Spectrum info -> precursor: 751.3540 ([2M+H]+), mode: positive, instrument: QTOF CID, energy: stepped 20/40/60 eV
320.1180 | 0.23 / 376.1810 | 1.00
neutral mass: 375.1729
formula: C18H25N5O2S
